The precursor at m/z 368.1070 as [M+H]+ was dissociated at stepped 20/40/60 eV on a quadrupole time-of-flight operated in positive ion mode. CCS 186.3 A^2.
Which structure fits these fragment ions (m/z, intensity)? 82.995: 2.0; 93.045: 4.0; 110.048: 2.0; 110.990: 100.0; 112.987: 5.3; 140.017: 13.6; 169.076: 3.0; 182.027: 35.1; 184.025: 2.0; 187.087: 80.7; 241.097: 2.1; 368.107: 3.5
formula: C19H17N3O3S
smiles: O=C(CCNC(=O)c1cccs1)Nc1cccnc1Oc1ccccc1
